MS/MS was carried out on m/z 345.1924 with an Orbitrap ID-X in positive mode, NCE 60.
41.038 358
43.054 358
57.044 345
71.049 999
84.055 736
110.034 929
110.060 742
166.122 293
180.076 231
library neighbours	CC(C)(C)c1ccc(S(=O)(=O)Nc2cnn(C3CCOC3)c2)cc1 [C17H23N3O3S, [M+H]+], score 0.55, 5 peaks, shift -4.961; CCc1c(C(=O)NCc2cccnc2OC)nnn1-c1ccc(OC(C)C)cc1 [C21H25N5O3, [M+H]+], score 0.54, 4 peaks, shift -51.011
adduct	[M+H]+
candidate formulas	C18H24N4O3 (+0.8 ppm), C11H24N10OS (-1.2 ppm), C13H25ClN8O (+3.3 ppm); 22 CHNOPSFCl formulas within 5 ppm
formula	C18H24N4O3
fragments	110.060 C6H8NO+, 110.034 C4H4N3O+, 84.055 C3H6N3+, 71.049 C4H7O+, 41.038 C3H5+
smiles	O(CCCC)c1ccc(NC(=O)Nc2cnn(C3CCOC3)c2)cc1
